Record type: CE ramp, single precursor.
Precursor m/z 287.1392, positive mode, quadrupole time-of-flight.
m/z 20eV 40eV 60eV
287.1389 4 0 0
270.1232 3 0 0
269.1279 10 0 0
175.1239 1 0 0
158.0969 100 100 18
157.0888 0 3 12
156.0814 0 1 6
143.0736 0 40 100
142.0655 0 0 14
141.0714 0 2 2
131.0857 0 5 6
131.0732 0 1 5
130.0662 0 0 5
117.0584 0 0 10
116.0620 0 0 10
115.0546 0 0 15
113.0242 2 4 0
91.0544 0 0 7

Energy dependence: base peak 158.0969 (C11H12N+) at low CE -> 143.0736 (C10H9N+) at high CE.
State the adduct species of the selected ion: [M+H]+. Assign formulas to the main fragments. 158.0969 C11H12N+; 157.0888 C11H11N+; 143.0736 C10H9N+; 142.0655 C10H8N+; 115.0546 C9H7+. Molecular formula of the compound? C16H18N2O3. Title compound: 2-{[2-(6-methyl-1H-indol-3-yl)ethyl]carbamoyl}cyclopropane-1-carboxylic acid. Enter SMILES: Cc1ccc2c(CCNC(=O)C3CC3C(=O)O)c[nH]c2c1.
